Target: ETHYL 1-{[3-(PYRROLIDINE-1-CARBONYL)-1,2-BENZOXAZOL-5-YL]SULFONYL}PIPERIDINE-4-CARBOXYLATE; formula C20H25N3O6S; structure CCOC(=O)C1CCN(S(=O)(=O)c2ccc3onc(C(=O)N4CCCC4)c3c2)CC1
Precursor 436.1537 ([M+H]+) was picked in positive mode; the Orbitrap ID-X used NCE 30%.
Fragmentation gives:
dominant, 30-100%: [362.116 [C17H20N3O4S+] 308.070 [C13H14N3O4S+] 98.060 [C5H8NO+]]
intermediate, 5-30%: [390.112 [C18H20N3O5S+] 265.064 [C12H13N2O3S+] 82.065 [C5H8N+] 279.043 [C12H11N2O4S+]]
minor, 0-5%: [55.054 [C4H7+]]
